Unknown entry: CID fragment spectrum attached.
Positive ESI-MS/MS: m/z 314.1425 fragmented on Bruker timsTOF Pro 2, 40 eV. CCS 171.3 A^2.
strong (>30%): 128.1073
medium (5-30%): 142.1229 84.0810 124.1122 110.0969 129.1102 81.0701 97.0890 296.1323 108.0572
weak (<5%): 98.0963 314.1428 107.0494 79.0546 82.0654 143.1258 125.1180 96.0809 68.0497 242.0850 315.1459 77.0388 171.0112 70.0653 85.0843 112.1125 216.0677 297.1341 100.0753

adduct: [M+H]+
fragments: 296.1323 C15H22NO3S+; 142.1229 C8H16NO+; 128.1073 C7H14NO+; 124.1122 C8H14N+; 110.0969 C7H12N+; 97.0890 C6H11N+; 84.0810 C5H10N+; 81.0701 C6H9+
formula: C15H23NO4S
groups: alcohol; methoxy; tertiary amine; benzene ring; piperidine
smiles: COc1cccc(S(=O)(=O)CCN2CCCCC2CO)c1
